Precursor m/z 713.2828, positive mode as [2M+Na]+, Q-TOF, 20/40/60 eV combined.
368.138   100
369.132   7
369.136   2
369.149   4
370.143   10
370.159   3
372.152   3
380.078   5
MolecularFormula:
C21H19N3O2
What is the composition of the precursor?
C42H38N6NaO4+
What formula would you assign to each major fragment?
368.138 C21H19N3NaO2+
